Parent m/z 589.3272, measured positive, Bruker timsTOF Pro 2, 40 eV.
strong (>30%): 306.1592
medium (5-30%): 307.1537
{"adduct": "[2M+Na]+", "formula": "C17H21N3O", "precursor_ion": "C34H42N6NaO2+"}
